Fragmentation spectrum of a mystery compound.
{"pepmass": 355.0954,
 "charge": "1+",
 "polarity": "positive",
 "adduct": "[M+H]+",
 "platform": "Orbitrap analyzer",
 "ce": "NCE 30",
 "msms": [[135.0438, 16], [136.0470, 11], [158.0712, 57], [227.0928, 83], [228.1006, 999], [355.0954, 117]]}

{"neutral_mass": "354.0884", "precursor_ion": "C18H16ClN4O2+", "fragments": "227.0928 C12H11N4O+", "formula": "C18H15ClN4O2", "rdbe": "13", "groups": "benzene ring; imidazole; aryl chloride", "name": "6-{5-[1-(3-CHLOROPHENOXY)ETHYL]-1,2,4-OXADIAZOL-3-YL}-1-METHYL-1H-1,3-BENZODIAZOLE", "smiles": "CC(Oc1cccc(Cl)c1)c1nc(-c2ccc3ncn(C)c3c2)no1"}
